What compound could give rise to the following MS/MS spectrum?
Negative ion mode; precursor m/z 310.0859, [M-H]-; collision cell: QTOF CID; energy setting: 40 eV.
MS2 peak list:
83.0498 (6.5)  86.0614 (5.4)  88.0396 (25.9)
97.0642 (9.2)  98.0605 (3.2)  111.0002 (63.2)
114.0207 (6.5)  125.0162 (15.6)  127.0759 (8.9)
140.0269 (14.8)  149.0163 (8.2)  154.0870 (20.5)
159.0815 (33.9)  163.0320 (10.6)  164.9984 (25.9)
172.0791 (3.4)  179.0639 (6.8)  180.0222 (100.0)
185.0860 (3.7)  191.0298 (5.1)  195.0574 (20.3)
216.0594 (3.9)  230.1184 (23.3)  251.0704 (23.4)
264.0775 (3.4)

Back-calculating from [M-H]-, 310.0859 + 1.0073 yields a neutral mass of 311.0932 Da.
Mass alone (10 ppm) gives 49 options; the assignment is C15H18ClNO4, error +2.4 ppm, RDBE 7.
Fragment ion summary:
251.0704 C13H14ClNO2-, loss of C2H3O2
180.0222 C9H7ClNO-, loss of C6H10O3
159.0815 C11H11O-, loss of C4H6ClNO3
111.0002 C6H4Cl-, loss of C9H13NO4
88.0396 C3H6NO2-, loss of C12H11ClO2
Assigned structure C(C(=O)O)N(C)C(=O)C1(c2ccc(Cl)cc2)CCOCC1; molecular formula C15H18ClNO4.
